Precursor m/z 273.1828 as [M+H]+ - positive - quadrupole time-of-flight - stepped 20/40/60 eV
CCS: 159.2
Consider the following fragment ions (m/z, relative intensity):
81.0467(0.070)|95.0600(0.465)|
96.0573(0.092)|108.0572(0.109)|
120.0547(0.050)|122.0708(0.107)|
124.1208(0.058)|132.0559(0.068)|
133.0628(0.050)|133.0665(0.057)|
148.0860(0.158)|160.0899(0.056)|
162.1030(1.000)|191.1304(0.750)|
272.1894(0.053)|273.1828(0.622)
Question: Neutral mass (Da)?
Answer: 272.1749
Question: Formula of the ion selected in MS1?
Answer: C14H21N6+
Question: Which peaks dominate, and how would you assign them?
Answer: 191.1304 C10H15N4+, 162.1030 C9H12N3+, 148.0860 C8H10N3+, 122.0708 C6H8N3+, 108.0572 C5H6N3+, 96.0573 C4H6N3+, 95.0600 C5H7N2+, 81.0467 C4H5N2+
Question: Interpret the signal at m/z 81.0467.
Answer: C4H5N2+
Question: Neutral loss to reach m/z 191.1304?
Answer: C4H6N2
Question: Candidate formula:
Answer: C14H20N6
Question: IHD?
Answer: 8
Question: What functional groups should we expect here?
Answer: secondary amine; aniline nitrogen; pyrrolidine; imidazole
Question: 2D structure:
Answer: Cn1ccnc1CNCC1CCCN1c1cccnn1
